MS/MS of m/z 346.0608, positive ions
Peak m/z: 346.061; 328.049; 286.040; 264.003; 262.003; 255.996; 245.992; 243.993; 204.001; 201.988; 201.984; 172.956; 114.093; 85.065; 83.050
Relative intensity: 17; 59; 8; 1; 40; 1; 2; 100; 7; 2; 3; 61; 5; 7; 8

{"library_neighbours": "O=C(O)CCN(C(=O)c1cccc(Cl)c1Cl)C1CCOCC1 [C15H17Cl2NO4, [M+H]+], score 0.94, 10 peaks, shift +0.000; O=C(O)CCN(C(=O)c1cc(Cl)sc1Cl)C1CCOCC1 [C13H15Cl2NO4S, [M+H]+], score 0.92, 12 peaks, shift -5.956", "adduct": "[M+H]+", "candidate_formulas": "C15H17Cl2NO4 (+0.2 ppm), C10H17Cl2F4NO3 (+3.9 ppm), C14H14ClF2N3OS (+6.1 ppm), C17H13ClFN3S (+9.4 ppm); 106 CHNOPSFCl formulas within 10 ppm", "formula": "C15H17Cl2NO4", "neutral_losses": "H2O (water) to 328.049, C2H4O2 (acetic acid) to 286.040", "groups": "carboxylic acid; amide; benzene ring; aryl chloride", "smiles": "O=C(O)CCN(C(=O)c1cc(Cl)ccc1Cl)C1CCOCC1", "instrument": "Bruker timsTOF Pro 2", "collision_energy": "20 eV", "ccs": "170.0"}
